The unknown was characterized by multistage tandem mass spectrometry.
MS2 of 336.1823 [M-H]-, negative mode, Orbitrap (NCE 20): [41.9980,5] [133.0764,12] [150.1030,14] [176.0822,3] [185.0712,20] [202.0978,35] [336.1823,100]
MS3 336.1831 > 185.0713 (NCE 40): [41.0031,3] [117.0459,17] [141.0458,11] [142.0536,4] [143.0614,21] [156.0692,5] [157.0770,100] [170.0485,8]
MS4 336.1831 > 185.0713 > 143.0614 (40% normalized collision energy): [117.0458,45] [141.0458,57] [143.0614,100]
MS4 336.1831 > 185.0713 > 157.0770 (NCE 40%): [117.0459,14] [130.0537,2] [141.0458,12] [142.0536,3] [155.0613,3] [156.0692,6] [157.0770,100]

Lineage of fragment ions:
C19H22N5O- -(C8H13N3)-> C11H9N2O- -(C2H2O)-> C9H7N2-
C19H22N5O- -(C8H13N3)-> C11H9N2O- -(CO)-> C10H9N2-
1. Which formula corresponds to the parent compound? C19H23N5O
2. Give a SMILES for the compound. C1CCCN(C(=O)Cn2c(CC)nc3ccccc32)C1c1ncc[nH]1
